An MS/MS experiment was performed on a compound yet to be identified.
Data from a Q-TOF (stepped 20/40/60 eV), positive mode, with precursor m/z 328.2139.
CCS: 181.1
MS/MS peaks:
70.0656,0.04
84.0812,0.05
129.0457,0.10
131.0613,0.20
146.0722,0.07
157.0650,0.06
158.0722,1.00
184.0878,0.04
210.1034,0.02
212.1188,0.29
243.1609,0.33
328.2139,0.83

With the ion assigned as [M+H]+, the free molecule has mass 328.2139 - 1.0073 = 327.2066.
With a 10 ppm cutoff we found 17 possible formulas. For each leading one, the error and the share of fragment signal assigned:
C18H25N5O +2.2 ppm, 100%
C10H29N7O3S +4.2 ppm, 38%
C13H25F4N5 +6.2 ppm, 22%
C17H29NO5 +6.3 ppm, 19%
C11H30N5O4P +9.4 ppm, 33%
Taking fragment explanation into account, C18H25N5O ranks highest (+2.2 ppm; RDBE 9).
Breaking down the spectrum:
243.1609 C14H19N4+, loss of C4H7NO
212.1188 C13H14N3+, loss of C5H12N2O
158.0722 C9H8N3+, loss of C9H18N2O
131.0613 C8H7N2+, loss of C10H19N3O
129.0457 C8H5N2+, loss of C10H21N3O
Structural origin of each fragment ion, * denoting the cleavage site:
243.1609 *N(C)C1CCN(c2ncnc3ccccc23)CC1
212.1188 *C1CCN(c2ncnc3ccccc23)CC1
131.0613 *c1ncnc2ccccc12
129.0457 *c1ncnc2ccccc12
Our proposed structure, C(C)(C)NC(=O)N(C)C1CCN(c2ncnc3ccccc23)CC1, matches the formula C18H25N5O.
